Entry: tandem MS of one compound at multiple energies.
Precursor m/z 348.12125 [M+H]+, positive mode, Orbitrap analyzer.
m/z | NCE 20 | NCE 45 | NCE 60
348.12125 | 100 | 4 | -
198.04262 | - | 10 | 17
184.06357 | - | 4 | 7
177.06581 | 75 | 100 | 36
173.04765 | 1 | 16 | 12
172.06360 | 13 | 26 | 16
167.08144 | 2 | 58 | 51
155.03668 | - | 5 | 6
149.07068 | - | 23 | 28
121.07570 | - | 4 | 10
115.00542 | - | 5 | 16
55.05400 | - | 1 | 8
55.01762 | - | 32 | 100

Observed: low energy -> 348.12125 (C16H19ClN5O2+) base peak; high energy -> 55.01762 (C3H3O+) base peak.
From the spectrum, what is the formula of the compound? C16H18ClN5O2
Give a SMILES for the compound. O=C(Cn1cnc(C2CC2)cc1=O)N1CC(Cn2cc(Cl)cn2)C1
